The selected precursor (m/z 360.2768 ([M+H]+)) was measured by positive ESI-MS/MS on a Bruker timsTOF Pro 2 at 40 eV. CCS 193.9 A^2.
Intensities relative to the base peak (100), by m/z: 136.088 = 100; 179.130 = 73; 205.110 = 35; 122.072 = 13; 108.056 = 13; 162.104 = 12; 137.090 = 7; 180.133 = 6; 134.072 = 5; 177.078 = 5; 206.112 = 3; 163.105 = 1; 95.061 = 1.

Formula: C20H33N5O
Smiles: C1CN(C(=O)NC2CCC(CCCC)CC2)CCN(c2cccnn2)C1
